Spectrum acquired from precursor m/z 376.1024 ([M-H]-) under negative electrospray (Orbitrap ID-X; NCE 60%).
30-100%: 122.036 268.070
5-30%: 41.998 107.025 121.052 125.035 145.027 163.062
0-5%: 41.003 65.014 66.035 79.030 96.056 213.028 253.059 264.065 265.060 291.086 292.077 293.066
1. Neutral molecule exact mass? 377.1100
2. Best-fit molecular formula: C17H14F3N5O2
3. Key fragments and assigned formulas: 268.070 C12H9F3N3O-, 145.027 C7H4F3-, 122.036 C5H4N3O-, 107.025 C5H3N2O-, 41.998 CNO-
4. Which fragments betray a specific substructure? 41.998 = cyanate
5. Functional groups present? amide, benzene ring, pyrazole, pyrimidine, trifluoromethyl
6. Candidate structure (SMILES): Cc1cc(NC(=O)c2cccc(C(F)(F)F)c2)n(-c2nc(=O)cc(C)[nH]2)n1
